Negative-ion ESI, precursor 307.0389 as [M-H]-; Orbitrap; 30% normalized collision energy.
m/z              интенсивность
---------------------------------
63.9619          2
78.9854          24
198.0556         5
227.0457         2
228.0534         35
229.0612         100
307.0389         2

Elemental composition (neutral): C13H12N2O5S
Name: nimesulide
Please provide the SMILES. CS(=O)(=O)Nc1ccc([N+](=O)[O-])cc1Oc1ccccc1
